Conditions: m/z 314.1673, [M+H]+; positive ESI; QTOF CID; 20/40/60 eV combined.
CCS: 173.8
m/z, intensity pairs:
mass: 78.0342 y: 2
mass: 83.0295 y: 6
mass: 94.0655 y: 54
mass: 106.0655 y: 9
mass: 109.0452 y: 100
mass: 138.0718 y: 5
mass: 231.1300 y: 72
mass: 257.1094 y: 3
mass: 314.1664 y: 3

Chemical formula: C18H20FN3O
Assigned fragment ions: 231.1300 C14H16FN2+; 109.0452 C7H6F+; 94.0655 C6H8N+
Report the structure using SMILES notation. c1cc(CN(CCc2ccccn2)C(=O)NC2CC2)ccc1F
